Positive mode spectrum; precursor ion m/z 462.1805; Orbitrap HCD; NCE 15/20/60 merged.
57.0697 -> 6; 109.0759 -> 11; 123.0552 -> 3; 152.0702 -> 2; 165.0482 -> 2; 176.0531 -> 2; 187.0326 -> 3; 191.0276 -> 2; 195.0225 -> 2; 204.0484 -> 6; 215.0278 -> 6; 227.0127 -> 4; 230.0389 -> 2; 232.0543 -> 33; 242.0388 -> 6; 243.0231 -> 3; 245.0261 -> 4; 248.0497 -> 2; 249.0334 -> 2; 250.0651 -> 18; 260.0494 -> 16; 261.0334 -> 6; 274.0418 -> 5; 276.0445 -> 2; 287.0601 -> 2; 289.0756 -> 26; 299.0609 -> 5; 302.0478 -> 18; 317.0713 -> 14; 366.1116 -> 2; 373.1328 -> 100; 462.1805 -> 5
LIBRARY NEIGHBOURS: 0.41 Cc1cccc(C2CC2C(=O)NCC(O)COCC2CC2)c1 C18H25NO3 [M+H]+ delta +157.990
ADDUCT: [M+H]+
NEUTRAL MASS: 461.1733
FORMULA: C21H27N5O5S
FRAGMENTS: 373.1328 C18H21N4O3S+; 317.0713 C14H13N4O3S+; 299.0609 C14H11N4O2S+; 289.0756 C13H13N4O2S+; 232.0543 C11H10N3OS+; 215.0278 C11H7N2OS+; 109.0759 C6H9N2+; 57.0697 C4H9+
RDBE: 11
NAME: AR-C155858
SMILES: Cc1n[nH]c(C)c1Cc1sc2c(c1C(=O)N1CC(O)CO1)c(=O)n(C)c(=O)n2CC(C)C
